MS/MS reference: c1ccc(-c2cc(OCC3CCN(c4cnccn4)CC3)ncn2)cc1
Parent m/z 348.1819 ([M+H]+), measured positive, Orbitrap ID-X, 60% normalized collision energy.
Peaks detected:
Low abundance (0-5%): 81.070 96.055 97.039 134.071 148.087. Less abundant (5-30%): 69.070 108.055 122.071. Abundant (30-100%): 176.118.
